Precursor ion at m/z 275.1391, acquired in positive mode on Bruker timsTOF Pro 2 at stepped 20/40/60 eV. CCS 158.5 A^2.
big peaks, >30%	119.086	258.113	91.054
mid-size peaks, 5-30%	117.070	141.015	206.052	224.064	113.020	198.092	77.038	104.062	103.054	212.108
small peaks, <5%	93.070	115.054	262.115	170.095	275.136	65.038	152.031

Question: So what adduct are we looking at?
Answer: [M+H]+
Question: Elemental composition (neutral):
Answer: C15H18N2O3
Question: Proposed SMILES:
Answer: Cc1cccc(CCNC(=O)CC2CC(=O)NC2=O)c1
Question: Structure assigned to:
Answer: 2-(2,5-dioxopyrrolidin-3-yl)-N-[2-(3-methylphenyl)ethyl]acetamide
